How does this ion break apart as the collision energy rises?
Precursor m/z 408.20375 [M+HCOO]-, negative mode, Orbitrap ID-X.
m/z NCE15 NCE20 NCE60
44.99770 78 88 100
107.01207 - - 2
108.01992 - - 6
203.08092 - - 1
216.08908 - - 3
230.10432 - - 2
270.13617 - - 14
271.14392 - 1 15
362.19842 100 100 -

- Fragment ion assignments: 362.19842 C21H24N5O-, 270.13617 C14H16N5O-
- Which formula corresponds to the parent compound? C21H25N5O
- Give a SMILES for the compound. Cn1cc(C(=O)Nc2cnn(Cc3ccccc3)c2)c(C2CCCCC2)n1
